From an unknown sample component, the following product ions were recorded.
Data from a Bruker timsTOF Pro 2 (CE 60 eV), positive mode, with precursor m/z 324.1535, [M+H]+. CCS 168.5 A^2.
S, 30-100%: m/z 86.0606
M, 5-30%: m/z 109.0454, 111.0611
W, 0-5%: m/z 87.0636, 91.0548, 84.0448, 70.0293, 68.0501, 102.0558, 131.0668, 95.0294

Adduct [M+H]+ -> M = 324.1535 - 1.0073 = 323.1462 Da
Of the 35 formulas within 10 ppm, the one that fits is C13H20F3N3O3 (+1.7 ppm, RDBE 4).
Fragment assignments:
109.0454 C7H6F+, loss of C6H15F2N3O3
86.0606 C4H8NO+, loss of C9H13F3N2O2
Suggested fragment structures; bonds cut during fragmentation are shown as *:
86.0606 *C1CN(*)CCO1
ID: NC(=O)C1CN(C(=O)NC(C2CCCC2)C(F)(F)F)CCO1  FORMULA: C13H20F3N3O3
